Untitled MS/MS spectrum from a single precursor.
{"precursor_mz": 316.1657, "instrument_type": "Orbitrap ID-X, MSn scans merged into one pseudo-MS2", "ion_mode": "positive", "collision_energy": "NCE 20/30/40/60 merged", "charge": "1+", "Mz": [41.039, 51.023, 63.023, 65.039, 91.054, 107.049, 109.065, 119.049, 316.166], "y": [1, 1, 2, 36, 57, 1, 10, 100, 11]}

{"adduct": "[M+H]+", "precursor_ion": "C17H22N3O3+", "formula": "C17H21N3O3", "smiles": "Cc1ccccc1C(=O)N1CCC2(CC1)C(=O)N(C)C(=O)N2C", "name": "1,3-dimethyl-8-(2-methylbenzoyl)-1,3,8-triazaspiro[4.5]decane-2,4-dione"}
